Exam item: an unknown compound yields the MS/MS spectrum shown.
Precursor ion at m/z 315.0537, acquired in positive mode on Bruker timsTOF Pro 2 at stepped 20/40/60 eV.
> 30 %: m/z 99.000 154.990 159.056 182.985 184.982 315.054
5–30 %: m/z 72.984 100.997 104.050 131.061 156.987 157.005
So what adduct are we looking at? [M+H]+
What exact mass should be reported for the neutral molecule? 314.0458
Give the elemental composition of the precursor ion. C16H12ClN2O3+
Give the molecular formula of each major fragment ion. 182.985 C8H4ClO3+, 159.056 C9H7N2O+, 99.000 C5H4Cl+
Suggest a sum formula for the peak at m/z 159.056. C9H7N2O+
The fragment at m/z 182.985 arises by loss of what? C8H8N2
Which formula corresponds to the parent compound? C16H11ClN2O3
What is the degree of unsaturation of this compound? 12
Identify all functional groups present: amide; nitrile; benzene ring; aryl chloride
Output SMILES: Cc1cccc(NC(=O)c2cc(Cl)c3c(c2)OCO3)c1C#N
